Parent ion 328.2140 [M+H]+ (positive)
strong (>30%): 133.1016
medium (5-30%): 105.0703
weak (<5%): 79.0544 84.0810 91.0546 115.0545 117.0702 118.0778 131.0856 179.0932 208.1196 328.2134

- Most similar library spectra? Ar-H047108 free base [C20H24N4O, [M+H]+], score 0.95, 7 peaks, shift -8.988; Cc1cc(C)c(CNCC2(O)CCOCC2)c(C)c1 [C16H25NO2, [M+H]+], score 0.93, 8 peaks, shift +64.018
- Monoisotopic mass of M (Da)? 327.2059
- Which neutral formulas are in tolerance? C18H25N5O (+2.5 ppm), C10H29N7O3S (+4.5 ppm), C12H30ClN5O3 (+9.2 ppm); 17 CHNOPSFCl formulas within 10 ppm
- Which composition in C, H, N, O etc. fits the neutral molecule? C18H25N5O
- Going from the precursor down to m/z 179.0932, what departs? C10H15N
- Does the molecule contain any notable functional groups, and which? urea; benzene ring; piperidine
- Candidate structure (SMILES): Cc1cc(C)c(CNC(=O)N2CCC(n3cncn3)CC2)c(C)c1
- Which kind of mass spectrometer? Bruker timsTOF Pro 2
- Which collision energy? 20/40/60 eV combined
- CCS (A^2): 168.7
